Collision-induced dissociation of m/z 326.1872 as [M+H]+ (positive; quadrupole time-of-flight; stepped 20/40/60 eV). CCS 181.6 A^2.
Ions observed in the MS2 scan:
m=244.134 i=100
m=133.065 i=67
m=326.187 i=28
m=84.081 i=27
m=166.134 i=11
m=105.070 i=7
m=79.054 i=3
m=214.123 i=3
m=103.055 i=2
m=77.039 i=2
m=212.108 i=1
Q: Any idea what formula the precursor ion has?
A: C19H24N3O2+
Q: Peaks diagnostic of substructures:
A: 77.039 = phenyl
Q: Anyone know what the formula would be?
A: C19H23N3O2
Q: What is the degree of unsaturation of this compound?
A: 10
Q: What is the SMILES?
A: Cc1cnn(CC2CCCN2C(=O)Cc2ccc3c(c2)CCO3)c1
